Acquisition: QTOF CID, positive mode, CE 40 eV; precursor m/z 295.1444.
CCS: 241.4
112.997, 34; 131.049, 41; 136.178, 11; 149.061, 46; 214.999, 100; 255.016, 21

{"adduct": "[M+H]+", "formula": "C18H18N2O2", "groups": "amide; benzene ring; pyridine; furan", "smiles": "C(c1cc2ccccc2o1)N(C)C(=O)c1cc(CC)ccn1"}
